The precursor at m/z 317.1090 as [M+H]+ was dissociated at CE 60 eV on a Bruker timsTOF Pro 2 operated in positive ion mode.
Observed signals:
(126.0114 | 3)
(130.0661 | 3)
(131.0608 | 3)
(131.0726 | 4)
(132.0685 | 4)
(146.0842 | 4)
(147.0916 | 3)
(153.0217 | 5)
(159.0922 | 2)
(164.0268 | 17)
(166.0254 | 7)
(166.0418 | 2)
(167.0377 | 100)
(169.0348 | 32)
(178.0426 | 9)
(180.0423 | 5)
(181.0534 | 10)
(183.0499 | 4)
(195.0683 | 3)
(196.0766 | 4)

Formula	C14H21ClN2O2S
Smiles	CN1CCCN(CCCS(C)(=O)=O)c2cc(Cl)ccc21
Name	7-chloro-5-(3-methanesulfonylpropyl)-1-methyl-2,3,4,5-tetrahydro-1H-1,5-benzodiazepine
